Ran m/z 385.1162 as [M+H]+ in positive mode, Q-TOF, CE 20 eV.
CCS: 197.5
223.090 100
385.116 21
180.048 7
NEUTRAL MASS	384.1079
FORMULA	C19H20N4OS2
GROUPS	amide; tertiary amine; benzene ring; piperidine; thiophene
SMILES	O=C(NC1CCN(Cc2nnc(-c3ccccc3)s2)CC1)c1ccsc1
